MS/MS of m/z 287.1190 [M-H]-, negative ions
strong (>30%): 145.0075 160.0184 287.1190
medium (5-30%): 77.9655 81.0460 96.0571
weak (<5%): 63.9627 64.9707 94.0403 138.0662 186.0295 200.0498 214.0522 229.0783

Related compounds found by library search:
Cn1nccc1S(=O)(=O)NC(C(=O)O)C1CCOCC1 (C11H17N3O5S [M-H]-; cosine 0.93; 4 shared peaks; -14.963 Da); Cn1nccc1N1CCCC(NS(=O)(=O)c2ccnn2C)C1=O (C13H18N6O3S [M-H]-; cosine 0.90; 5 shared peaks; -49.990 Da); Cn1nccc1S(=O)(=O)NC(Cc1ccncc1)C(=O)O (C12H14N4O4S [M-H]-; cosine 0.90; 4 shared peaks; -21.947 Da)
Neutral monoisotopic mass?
288.1256
Candidate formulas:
C11H17F5N2O (+0.6 ppm), C11H20N4O3S (+2.3 ppm), C9H17FN8S (-6.3 ppm), C11H20F4N2S (-7.1 ppm), C11H23ClF2N2S (+8.4 ppm); 26 CHNOPSFCl formulas within 10 ppm
Assigned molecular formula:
C11H20N4O3S
Groups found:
secondary amine, sulfonamide, morpholine, pyrazole
Output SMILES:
C1NCC(CNS(=O)(=O)c2ccnn2C)OC1(C)C
Which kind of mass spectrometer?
Bruker timsTOF Pro 2
Collision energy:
40 eV
CCS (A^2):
167.9
